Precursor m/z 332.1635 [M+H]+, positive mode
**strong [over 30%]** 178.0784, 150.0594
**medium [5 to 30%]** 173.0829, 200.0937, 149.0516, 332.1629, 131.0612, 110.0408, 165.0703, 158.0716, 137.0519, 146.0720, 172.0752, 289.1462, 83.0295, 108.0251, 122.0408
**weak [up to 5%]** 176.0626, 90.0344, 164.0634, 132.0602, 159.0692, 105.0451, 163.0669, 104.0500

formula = C15H18FN7O
precursor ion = C15H19FN7O+
fragments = 176.0626 C9H7FN3+, 164.0634 C8H7FN3+, 122.0408 C7H5FN+, 110.0408 C6H5FN+, 108.0251 C6H3FN+, 105.0451 C6H5N2+
smiles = Cc1nnnn1-c1cc(NCc2noc(C(C)(C)C)n2)ccc1F
instrument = Bruker timsTOF Pro 2
collision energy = stepped 20/40/60 eV
ccs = 185.1
